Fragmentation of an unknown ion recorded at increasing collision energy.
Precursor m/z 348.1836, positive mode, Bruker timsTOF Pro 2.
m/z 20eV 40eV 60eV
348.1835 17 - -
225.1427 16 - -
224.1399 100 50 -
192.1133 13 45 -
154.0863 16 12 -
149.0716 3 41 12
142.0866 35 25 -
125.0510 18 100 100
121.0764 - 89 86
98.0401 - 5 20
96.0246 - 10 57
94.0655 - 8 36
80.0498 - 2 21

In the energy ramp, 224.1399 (C11H18N3O2+) starts as the base peak and 125.0510 (C6H6FN2+) ends as it.
Which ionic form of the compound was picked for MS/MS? [M+H]+. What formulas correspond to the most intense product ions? 224.1399 C11H18N3O2+; 192.1133 C10H14N3O+; 154.0863 C8H12NO2+; 142.0866 C7H12NO2+; 125.0510 C6H6FN2+; 121.0764 C7H9N2+; 98.0401 C5H5FN+; 96.0246 C5H3FN+. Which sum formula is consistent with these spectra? C17H22FN5O2. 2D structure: COCCN1C(=O)CC(CNc2ccc(F)cn2)C1c1cnn(C)c1.
